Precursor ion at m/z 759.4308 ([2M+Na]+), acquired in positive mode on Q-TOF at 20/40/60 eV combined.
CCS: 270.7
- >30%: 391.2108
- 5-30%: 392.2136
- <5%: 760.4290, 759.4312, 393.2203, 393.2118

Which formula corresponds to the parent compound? C21H28N4O2
